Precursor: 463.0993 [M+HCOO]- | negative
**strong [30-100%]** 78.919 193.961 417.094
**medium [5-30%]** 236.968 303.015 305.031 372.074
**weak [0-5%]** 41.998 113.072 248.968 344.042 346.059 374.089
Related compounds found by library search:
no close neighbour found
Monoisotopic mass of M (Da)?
418.1004
Formula:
C19H23BrN4O2
Which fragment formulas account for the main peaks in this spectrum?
417.094 C19H22BrN4O2-, 344.042 C16H15BrN3O-, 236.968 C9H6BrN2O-, 193.961 C8H5BrN-, 78.919 Br-
Give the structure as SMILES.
C1(N2CCCC2C(N)=O)CCN(C(=O)c2cc3c(Br)cccc3[nH]2)CC1
Instrument:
Orbitrap ID-X
Collision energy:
stepped or merged NCE 15/20/60
